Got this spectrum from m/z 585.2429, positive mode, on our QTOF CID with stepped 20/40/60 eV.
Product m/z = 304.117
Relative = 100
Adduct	[2M+Na]+
Formula	C14H19NO5
